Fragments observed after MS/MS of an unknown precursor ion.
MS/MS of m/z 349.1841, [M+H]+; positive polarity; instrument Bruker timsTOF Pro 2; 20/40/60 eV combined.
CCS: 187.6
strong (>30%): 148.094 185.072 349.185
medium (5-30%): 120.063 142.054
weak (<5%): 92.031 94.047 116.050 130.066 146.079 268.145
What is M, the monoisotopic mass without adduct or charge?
348.1762
Identify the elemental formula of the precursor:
C18H23F2N4O+
Fragment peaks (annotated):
185.072 C11H9N2O+, 148.094 C7H12F2N+, 142.054 C6H7FN2O+, 120.063 C5H8F2N+, 94.047 C3H6F2N+
What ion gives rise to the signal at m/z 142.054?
C6H7FN2O+
Proposed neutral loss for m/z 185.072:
C7H14F2N2
Neutral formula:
C18H22F2N4O
How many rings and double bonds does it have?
9
Which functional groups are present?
amide; tertiary amine; benzene ring; piperidine; pyrazole
Structure, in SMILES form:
Cc1cc(C(=O)NC2CCN(CC(F)F)CC2)nn1-c1ccccc1
